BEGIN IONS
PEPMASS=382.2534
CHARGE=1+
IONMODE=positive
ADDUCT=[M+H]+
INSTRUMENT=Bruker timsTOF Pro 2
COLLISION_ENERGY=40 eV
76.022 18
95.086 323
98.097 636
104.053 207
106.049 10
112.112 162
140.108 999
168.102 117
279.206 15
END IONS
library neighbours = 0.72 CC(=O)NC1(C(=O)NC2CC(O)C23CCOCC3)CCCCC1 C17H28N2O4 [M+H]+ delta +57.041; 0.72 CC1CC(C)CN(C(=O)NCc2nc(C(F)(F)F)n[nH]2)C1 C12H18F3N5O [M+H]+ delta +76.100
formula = C20H35N3O2S
fragments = 140.108 C8H14NO+, 98.097 C6H12N+, 95.086 C7H11+
rdbe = 5
smiles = C1CCCC(NC(C)=O)(C(=O)NCC2(N3CCSCC3)CCCCC2)C1
